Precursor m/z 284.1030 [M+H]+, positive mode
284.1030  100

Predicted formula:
C15H13N3O3
Deduce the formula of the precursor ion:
C15H14N3O3+
Which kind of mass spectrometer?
Orbitrap ID-X
CE:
NCE 15%
